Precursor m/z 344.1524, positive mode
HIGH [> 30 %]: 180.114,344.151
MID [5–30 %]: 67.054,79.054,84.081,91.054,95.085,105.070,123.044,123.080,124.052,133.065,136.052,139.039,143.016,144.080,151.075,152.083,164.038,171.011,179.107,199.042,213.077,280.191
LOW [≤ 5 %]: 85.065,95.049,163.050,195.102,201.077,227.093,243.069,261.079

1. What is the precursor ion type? [M+H]+
2. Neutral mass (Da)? 343.1453
3. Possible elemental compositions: C16H25NO5S (-0.6 ppm), C11H26ClN5O3S (+1.9 ppm), C9H25N7O3S2 (-2.6 ppm), C17H21N5OS (-4.5 ppm); 24 CHNOPSFCl formulas within 5 ppm
4. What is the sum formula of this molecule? C16H25NO5S
5. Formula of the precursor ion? C16H26NO5S+
6. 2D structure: CCOc1cc(S(=O)(=O)NCC2CCCO2)c(OCC)cc1C
7. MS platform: Orbitrap ID-X
8. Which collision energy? stepped or merged NCE 15/20/30/45/60
